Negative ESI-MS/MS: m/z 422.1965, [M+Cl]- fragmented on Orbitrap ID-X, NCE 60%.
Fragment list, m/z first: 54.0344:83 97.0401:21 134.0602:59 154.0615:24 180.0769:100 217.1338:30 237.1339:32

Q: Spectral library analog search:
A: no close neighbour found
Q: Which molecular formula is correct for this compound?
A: C20H29N5O3
Q: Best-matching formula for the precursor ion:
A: C20H29ClN5O3-
Q: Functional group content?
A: methoxy, tertiary amine, aniline nitrogen, benzene ring, piperazine, pyrimidine
Q: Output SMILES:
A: c1cccc(N2CCN(CCCNc3cc(=O)n(C)c(=O)n3C)CC2)c1OC
Q: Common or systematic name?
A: urapidil
